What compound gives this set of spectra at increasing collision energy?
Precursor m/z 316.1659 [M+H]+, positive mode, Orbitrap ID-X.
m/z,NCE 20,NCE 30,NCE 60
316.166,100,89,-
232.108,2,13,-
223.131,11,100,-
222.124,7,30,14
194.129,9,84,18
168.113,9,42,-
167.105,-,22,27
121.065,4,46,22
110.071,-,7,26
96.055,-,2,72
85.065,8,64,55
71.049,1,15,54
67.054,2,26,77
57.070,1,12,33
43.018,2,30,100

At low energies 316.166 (C17H22N3O3+) dominates the spectrum; 43.018 (C2H3O+) does so at high energies.
Fragments	232.108 C12H14N3O2+; 223.131 C11H17N3O2+; 222.124 C11H16N3O2+; 194.129 C10H16N3O+; 168.113 C8H14N3O+; 167.105 C8H13N3O+; 121.065 C8H9O+; 110.071 C5H8N3+
Formula	C17H21N3O3
Smiles	C1(Cn2cc(NC(=O)C(C)Oc3ccccc3)cn2)CCCO1
